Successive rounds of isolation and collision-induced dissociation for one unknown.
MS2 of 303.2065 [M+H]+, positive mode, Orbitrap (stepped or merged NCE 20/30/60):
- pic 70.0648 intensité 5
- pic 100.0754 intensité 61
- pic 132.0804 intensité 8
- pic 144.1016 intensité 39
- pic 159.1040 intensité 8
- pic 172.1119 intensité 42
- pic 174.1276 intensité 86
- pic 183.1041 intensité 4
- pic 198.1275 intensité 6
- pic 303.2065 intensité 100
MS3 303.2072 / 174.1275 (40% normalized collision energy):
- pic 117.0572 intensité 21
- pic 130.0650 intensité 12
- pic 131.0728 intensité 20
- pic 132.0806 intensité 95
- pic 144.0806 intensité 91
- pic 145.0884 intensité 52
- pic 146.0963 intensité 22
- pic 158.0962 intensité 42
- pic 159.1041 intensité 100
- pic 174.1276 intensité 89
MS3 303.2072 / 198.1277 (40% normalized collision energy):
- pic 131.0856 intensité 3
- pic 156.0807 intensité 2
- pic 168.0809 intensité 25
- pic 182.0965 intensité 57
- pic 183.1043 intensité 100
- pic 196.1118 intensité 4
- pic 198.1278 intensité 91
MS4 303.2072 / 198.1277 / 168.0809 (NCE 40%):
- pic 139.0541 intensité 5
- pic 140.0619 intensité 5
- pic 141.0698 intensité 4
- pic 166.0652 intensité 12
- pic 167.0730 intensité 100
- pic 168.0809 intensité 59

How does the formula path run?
C18H27N2O2+, minus C6H11NO2 gives C12H16N+
C18H27N2O2+, minus C4H11NO2 gives C14H16N+, minus C2H6 gives C12H10N+
Question: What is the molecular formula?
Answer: C18H26N2O2
Question: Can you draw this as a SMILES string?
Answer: Cc1ccc2c(c1)c(C)c(C)n2CC(O)CN1CCOCC1
Question: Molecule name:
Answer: 1-(4-morpholinyl)-3-(2,3,5-trimethyl-1H-indol-1-yl)-2-propanol
